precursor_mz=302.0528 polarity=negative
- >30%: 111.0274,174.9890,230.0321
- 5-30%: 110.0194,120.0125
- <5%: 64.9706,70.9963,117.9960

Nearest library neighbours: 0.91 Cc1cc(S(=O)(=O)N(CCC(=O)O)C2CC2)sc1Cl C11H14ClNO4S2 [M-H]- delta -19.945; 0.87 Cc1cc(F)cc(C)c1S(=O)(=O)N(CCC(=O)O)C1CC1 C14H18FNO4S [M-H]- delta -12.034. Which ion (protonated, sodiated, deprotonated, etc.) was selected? [M-H]-. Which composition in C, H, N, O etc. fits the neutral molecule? C12H17NO4S2. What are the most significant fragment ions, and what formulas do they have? 230.0321 C9H12NO2S2-; 174.9890 C6H7O2S2-; 120.0125 C3H6NO2S-; 117.9960 C3H4NO2S-; 111.0274 C6H7S-; 110.0194 C6H6S-; 64.9706 HO2S-. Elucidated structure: Cc1cc(C)c(S(=O)(=O)N(CCC(=O)O)C2CC2)s1. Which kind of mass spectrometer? Bruker timsTOF Pro 2. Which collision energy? 40 eV. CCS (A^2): 166.9.
